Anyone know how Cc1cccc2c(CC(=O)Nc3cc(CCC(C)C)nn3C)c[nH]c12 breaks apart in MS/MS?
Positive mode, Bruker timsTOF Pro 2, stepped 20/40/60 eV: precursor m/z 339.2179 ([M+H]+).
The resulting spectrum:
194.130 | 100; 339.218 | 73; 168.150 | 17
144.081 | 16; 124.051 | 10; 137.059 | 4
98.072 | 4; 136.051 | 3
